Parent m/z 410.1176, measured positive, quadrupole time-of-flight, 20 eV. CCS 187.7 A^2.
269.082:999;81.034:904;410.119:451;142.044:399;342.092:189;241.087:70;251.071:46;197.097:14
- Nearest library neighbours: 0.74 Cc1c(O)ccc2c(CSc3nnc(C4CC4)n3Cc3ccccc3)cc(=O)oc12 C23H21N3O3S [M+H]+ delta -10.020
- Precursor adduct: [M+H]+
- Write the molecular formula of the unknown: C21H19N3O4S
- Molecular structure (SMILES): Cc1c(O)ccc2c(CSc3nnc(C4CC4)n3Cc3ccco3)cc(=O)oc12
